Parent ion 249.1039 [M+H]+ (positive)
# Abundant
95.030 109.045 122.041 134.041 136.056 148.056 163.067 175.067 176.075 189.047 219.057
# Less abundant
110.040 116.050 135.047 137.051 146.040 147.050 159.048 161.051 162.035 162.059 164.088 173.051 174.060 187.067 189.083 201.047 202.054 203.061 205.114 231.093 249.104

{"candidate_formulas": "C13H13FN2O2 (+2.1 ppm), C10H14F2N2O3 (-2.5 ppm), C8H13F5N2O (+7.3 ppm), C8H16N4O3S (+9.3 ppm); 17 CHNOPSFCl formulas within 10 ppm", "formula": "C13H13FN2O2", "diagnostic_ions": "109.045 = fluorobenzyl", "smiles": "CCCc1c(C(=O)O)cnn1-c1ccc(F)cc1", "name": "1-(4-fluorophenyl)-5-propyl-1H-pyrazole-4-carboxylic acid", "instrument": "Bruker timsTOF Pro 2", "collision_energy": "40 eV", "ccs": "152.9"}
